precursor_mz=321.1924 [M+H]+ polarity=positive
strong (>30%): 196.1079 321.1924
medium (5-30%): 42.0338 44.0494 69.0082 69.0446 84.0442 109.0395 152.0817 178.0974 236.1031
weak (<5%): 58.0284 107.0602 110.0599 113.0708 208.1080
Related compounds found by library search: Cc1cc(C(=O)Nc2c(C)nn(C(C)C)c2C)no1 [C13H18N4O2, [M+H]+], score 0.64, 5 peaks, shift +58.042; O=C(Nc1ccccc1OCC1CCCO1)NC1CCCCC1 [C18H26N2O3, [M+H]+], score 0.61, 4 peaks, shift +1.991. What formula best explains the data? C16H24N4O3. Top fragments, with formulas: 236.1031 C11H14N3O3+, 196.1079 C9H14N3O2+, 178.0974 C9H12N3O+, 152.0817 C7H10N3O+, 109.0395 C5H5N2O+, 84.0442 C4H6NO+, 44.0494 C2H6N+, 42.0338 C2H4N+. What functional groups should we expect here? amide; morpholine; pyrimidine. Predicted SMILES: c1(N2CCOCC2)nc(C)cc(=O)n1CC(=O)NC1CCCC1. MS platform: Orbitrap ID-X, MSn scans merged into one pseudo-MS2. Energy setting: merged NCE 20/40/45/60.
